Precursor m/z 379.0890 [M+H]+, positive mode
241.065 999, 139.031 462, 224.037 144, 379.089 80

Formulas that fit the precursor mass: C15H26Cl2F2S2 (-1.0 ppm), C18H19ClN2O3S (+3.3 ppm), C13H19FN4O4S2 (-3.8 ppm), C11H24FN2O5PS2 (-8.2 ppm); 165 CHNOPSFCl formulas within 10 ppm
Neutral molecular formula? C18H19ClN2O3S
Major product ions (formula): 224.037 C10H10NO3S+; 139.031 C8H8Cl+
Report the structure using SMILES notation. CC(NC(=O)c1cccc(N2CCCS2(=O)=O)c1)c1ccc(Cl)cc1
Which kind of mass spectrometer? Bruker timsTOF Pro 2
Energy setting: 20 eV
CCS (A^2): 189.9
